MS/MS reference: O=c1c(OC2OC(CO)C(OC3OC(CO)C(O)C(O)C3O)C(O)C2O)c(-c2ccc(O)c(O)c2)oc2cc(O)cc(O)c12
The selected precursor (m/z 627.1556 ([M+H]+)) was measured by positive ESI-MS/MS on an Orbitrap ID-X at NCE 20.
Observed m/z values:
Major: [303.050]
Moderate: [85.028 145.049]
Minor: [127.038 163.060]
